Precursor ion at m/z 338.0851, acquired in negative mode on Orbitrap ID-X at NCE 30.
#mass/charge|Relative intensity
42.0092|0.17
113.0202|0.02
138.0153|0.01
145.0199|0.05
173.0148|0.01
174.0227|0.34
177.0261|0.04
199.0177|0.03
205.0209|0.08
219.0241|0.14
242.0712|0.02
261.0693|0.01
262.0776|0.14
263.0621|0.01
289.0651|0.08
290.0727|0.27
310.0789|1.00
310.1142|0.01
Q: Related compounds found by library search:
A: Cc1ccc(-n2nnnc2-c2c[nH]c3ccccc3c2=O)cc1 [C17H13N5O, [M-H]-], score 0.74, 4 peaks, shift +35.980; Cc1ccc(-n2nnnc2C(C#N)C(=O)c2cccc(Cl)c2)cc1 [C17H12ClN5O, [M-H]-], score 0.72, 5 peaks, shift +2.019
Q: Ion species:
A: [M-H]-
Q: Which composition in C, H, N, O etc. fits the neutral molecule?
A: C17H11F2N5O
Q: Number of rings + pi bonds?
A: 14
Q: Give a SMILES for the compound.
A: Cc1ccc(-n2nnnc2-c2cnoc2-c2ccc(F)cc2F)cc1
